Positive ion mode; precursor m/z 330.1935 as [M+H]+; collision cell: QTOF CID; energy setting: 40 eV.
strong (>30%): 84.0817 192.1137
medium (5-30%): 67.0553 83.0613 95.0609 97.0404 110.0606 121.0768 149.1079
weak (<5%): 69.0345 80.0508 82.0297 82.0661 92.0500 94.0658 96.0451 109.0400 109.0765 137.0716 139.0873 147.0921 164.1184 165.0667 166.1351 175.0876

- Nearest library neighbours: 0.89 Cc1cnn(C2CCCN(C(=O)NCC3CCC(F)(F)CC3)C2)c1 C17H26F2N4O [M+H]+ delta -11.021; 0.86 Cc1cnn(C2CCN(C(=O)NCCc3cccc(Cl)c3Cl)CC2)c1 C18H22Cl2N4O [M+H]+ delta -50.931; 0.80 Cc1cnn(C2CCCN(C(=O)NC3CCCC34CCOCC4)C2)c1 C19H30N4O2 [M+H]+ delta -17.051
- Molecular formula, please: C17H23N5O2
- Please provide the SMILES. Cc1cnn(C2CCCN(C(=O)Nc3c(C)noc3C3CC3)C2)c1
